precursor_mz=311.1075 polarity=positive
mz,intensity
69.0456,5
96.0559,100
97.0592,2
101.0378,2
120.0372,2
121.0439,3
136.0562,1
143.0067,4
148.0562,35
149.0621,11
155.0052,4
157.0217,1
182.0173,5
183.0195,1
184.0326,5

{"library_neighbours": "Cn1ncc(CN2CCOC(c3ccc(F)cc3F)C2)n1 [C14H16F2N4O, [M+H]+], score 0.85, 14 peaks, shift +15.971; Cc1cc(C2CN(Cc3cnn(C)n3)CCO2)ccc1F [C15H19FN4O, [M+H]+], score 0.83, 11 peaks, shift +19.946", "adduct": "[M+H]+", "formula": "C14H16ClFN4O", "smiles": "Cn1ncc(CN2CCOC(c3ccc(F)cc3Cl)C2)n1", "name": "2-(2-chloro-4-fluorophenyl)-4-[(2-methyl-2H-1,2,3-triazol-4-yl)methyl]morpholine", "instrument": "Bruker timsTOF Pro 2", "collision_energy": "60 eV", "ccs": "169.2"}
